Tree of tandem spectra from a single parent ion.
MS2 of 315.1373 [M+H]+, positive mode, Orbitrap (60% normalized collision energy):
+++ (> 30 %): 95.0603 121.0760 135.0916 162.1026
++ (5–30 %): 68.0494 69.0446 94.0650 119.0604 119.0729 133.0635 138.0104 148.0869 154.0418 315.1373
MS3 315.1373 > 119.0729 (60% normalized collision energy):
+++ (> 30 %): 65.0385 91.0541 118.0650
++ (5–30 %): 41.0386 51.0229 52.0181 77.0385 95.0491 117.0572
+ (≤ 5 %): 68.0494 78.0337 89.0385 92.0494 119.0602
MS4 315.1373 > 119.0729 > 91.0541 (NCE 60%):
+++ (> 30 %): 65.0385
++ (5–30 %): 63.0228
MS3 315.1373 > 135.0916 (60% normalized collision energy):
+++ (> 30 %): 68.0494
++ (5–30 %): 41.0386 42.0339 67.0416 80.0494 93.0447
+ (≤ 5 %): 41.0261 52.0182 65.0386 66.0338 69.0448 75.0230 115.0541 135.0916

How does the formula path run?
C17H20ClN4+ -(C9H11ClN3)-> C8H9N+ -(CH2N)-> C7H7+
1. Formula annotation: C17H19ClN4
2. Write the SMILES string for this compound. Clc1ccc(N2CCN(c3ccnc(C4CC4)n3)CC2)cc1
